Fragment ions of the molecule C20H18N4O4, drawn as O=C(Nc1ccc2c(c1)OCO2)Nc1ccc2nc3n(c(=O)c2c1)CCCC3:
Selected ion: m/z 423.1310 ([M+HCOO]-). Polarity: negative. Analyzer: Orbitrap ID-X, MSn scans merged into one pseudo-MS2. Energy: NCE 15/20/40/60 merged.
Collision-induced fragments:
41.998 / 7 <CNO->; 66.035 / 4; 77.015 / 4; 117.046 / 3 <C7H5N2->; 136.040 / 4 <C7H6NO2->; 158.036 / 6 <C8H4N3O->; 158.049 / 10 <C9H6N2O->; 173.059 / 9 <C9H7N3O->; 185.059 / 34 <C10H7N3O->; 186.067 / 10 <C10H8N3O->; 199.075 / 18 <C11H9N3O->; 212.046 / 7 <C11H6N3O2->; 214.098 / 100 <C12H12N3O->; 240.078 / 6 <C13H10N3O2->; 377.125 / 25 <C20H17N4O4->
